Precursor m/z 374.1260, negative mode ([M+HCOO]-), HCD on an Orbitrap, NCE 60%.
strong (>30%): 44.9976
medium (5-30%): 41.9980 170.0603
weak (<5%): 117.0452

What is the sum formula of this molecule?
C19H15N5O
What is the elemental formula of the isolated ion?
C20H16N5O3-
Which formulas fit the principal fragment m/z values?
41.9980 CNO-
Single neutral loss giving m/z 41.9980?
C19H16N4O2
Peaks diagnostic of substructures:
41.9980 = cyanate
Record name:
N-{[1-(pyridin-3-yl)-1H-1,2,3-triazol-4-yl]methyl}naphthalene-1-carboxamide
Translate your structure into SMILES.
O=C(NCc1cn(-c2cccnc2)nn1)c1cccc2ccccc12
